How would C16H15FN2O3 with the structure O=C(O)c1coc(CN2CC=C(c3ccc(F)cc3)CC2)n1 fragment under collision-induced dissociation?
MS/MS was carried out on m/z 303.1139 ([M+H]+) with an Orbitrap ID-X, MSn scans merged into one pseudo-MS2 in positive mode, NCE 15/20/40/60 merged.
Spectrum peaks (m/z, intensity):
42.0338: 0.26, 43.0178: 0.06,
54.0338: 0.06, 98.0236: 0.04,
108.0112: 0.03, 126.0185: 0.11,
137.0346: 0.04, 146.0525: 0.04,
155.0450: 1.00, 161.0760: 0.06,
190.1026: 0.30, 303.1141: 0.12
